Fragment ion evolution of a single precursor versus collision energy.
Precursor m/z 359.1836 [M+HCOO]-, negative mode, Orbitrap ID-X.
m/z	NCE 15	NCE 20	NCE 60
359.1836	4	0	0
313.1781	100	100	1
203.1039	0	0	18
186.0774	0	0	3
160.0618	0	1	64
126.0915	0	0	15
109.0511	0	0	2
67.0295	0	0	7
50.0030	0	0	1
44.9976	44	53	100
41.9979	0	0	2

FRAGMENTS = 313.1781 C16H21N6O-
FORMULA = C16H22N6O
SMILES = C1(C(=O)NCCNc2ccc(-n3cccn3)nn2)CCCCC1
